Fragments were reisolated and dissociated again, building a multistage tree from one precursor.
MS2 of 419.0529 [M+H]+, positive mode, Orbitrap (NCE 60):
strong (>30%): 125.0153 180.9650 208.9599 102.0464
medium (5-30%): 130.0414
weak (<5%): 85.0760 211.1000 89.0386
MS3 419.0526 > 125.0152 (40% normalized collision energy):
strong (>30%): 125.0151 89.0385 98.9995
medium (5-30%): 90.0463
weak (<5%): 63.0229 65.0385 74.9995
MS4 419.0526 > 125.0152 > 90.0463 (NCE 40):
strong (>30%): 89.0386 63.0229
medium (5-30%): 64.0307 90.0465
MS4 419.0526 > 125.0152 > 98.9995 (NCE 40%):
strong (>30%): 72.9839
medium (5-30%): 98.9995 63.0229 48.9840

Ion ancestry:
C20H21BrClN2O+ -(C13H15BrN2O)-> C7H6Cl+ -(Cl)-> C7H6+
C20H21BrClN2O+ -(C13H15BrN2O)-> C7H6Cl+ -(C2H2)-> C5H4Cl+
1. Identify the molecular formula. C20H20BrClN2O
2. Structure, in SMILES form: O=C(C=Cc1ccc(Br)cc1)N1CCN(Cc2ccc(Cl)cc2)CC1
